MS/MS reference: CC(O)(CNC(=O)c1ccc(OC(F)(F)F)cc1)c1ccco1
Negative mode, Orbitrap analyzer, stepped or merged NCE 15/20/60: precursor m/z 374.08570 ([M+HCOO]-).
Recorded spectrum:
minor (<5%): 41.99802 [CNO-], 67.01836 [C4H3O-]
intermediate (5-30%): 44.99766, 70.02928 [C3H4NO-], 98.02425 [C4H4NO2-], 260.05317
dominant (>30%): 84.99014 [CF3O-], 328.07909 [C15H13F3NO4-]
